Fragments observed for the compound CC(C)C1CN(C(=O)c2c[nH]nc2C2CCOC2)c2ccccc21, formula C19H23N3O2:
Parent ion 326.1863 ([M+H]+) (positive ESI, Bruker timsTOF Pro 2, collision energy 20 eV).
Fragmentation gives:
119.0608 198 (C7H7N2+); 137.0717 38 (C7H9N2O+); 147.0559 38 (C8H7N2O+); 162.1281 51 (C11H16N+); 165.0664 999 (C8H9N2O2+); 326.1869 649 (C19H24N3O2+)
CCS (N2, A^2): 177.7
